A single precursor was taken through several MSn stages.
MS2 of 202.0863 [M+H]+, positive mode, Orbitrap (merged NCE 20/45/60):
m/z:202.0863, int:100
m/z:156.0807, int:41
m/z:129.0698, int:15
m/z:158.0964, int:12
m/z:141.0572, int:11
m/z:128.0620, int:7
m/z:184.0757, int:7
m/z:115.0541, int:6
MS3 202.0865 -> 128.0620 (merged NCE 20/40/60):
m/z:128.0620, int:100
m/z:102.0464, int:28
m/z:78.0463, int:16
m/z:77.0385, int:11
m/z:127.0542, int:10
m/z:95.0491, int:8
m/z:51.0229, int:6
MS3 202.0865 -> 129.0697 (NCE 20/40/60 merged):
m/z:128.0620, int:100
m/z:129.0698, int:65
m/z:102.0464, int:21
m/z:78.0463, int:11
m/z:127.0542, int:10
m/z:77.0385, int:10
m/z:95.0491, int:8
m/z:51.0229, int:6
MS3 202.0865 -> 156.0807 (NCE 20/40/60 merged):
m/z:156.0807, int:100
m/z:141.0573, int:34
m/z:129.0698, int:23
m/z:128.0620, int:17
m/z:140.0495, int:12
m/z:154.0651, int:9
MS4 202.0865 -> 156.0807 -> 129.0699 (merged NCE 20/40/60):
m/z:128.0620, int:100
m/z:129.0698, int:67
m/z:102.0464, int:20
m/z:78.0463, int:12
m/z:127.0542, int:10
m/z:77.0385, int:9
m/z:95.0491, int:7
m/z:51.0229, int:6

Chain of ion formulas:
C12H12NO2+ -(CH2O2)-> C11H10N+ -(CHN)-> C10H9+
{"formula": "C12H11NO2", "smiles": "Cc1ccc2cc(C(=O)O)c(C)nc2c1", "name": "2,7-Dimethylquinoline-3-carboxylic acid"}
